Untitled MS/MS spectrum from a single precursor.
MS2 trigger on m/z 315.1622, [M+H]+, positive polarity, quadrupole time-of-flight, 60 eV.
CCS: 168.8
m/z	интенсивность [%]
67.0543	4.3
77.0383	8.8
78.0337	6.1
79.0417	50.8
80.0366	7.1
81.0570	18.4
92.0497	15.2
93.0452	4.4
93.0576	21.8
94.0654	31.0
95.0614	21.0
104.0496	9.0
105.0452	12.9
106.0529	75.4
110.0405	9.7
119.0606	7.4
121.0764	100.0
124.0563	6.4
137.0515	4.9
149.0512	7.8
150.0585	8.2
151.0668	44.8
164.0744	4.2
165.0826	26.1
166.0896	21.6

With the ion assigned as [M+H]+, the free molecule has mass 315.1622 - 1.0073 = 314.1549.
formula_candidates=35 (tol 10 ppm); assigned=C17H19FN4O; error=+2.0 ppm; rdbe=10
So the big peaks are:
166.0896 C9H11FN2+, loss of C8H9N2O
165.0826 C9H10FN2+, loss of C8H10N2O
151.0668 C8H8FN2+, loss of C9H12N2O
121.0764 C7H9N2+, loss of C10H11FN2O
106.0529 C6H6N2+, loss of C11H14FN2O
105.0452 C6H5N2+, loss of C11H15FN2O
92.0497 C6H6N+, loss of C11H14FN3O
Spectrum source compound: CN(C)c1ccnc(C(=O)N2CCN(C)c3ccc(F)cc32)c1, C17H19FN4O.
